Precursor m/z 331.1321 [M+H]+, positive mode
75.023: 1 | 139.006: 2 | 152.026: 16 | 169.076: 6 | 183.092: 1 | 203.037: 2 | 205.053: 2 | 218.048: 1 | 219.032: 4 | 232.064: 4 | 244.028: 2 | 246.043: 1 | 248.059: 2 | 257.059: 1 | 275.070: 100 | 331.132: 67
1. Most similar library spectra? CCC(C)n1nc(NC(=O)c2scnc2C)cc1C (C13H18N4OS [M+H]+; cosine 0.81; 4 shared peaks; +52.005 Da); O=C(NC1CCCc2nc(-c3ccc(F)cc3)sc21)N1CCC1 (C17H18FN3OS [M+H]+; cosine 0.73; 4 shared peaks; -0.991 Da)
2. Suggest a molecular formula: C17H19ClN4O
3. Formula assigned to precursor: C17H20ClN4O+
4. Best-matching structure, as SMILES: CCCCOc1nnc(C)c2c(C)n(-c3ccccc3Cl)nc12
5. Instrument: Orbitrap ID-X, MSn scans merged into one pseudo-MS2
6. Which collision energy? stepped or merged NCE 20/40/45/60
